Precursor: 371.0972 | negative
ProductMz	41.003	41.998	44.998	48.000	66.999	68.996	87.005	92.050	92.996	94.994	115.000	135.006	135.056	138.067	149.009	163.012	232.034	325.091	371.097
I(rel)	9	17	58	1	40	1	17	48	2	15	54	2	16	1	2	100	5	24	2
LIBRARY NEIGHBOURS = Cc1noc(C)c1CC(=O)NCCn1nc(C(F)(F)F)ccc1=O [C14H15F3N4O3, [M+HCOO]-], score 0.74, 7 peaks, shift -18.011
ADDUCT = [M+HCOO]-
NEUTRAL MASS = 326.0991
FORMULA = C14H13F3N4O2
FRAGMENTS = 325.091 C14H12F3N4O2-; 163.012 C5H2F3N2O-; 135.056 C7H7N2O-; 92.050 C6H6N-; 41.998 CNO-
NEUTRAL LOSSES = CH2O2 (formic acid from the adduct) to 325.091
SMILES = O=C(NCCn1nc(C(F)(F)F)ccc1=O)Nc1ccccc1
INSTRUMENT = Orbitrap ID-X, MSn scans merged into one pseudo-MS2
COLLISION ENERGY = stepped or merged NCE 15/20/40/60
